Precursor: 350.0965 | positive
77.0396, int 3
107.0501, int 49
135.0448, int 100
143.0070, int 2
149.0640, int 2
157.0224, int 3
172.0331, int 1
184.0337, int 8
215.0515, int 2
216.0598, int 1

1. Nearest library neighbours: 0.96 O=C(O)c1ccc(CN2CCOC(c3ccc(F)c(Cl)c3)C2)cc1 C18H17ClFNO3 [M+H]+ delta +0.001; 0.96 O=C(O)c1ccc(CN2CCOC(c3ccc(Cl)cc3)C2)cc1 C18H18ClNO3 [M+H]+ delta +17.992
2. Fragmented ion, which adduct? [M+H]+
3. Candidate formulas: C13H21Cl2N5S (-0.7 ppm), C18H17ClFNO3 (+3.2 ppm), C13H18Cl2FN5O (+5.7 ppm), C21H13F2NO2 (-6.3 ppm), C11H22F2NO5PS (-9.2 ppm); 100 CHNOPSFCl formulas within 10 ppm
4. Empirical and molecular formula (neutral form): C18H17ClFNO3
5. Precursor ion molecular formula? C18H18ClFNO3+
6. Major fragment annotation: 184.0337 C9H8ClFN+, 157.0224 C8H7ClF+
7. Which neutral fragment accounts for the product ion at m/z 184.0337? C9H10O3
8. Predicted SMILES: O=C(O)c1ccc(CN2CCOC(c3ccc(F)cc3Cl)C2)cc1
9. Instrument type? Bruker timsTOF Pro 2
10. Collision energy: 40 eV
